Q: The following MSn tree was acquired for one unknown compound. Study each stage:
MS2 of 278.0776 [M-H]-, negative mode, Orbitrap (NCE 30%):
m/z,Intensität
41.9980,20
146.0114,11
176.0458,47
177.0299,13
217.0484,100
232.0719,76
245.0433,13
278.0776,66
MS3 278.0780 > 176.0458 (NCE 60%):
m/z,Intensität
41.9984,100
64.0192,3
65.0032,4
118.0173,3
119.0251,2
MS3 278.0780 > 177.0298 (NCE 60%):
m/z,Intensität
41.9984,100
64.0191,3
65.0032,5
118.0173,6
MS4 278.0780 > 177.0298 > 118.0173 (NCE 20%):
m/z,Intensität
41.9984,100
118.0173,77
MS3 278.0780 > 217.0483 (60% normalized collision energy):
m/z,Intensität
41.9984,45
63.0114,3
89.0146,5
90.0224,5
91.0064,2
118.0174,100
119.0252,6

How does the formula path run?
C12H12N3O5- -(C4H6O3)-> C8H6N3O2-
C12H12N3O5- -(C2H5O2)-> C10H7N3O3-
1. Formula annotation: C12H13N3O5
2. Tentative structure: Cc1noc2ncc(C(=O)NCC(C)(O)C(=O)O)cc12
